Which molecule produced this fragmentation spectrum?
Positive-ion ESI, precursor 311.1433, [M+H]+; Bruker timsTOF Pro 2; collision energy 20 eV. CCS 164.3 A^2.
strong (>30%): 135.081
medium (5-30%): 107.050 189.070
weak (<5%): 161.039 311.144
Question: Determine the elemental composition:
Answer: C15H22N2O3S
Question: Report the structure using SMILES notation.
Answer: CCOc1ccc(CNS(=O)(=O)N2CC3CCC2C3)cc1
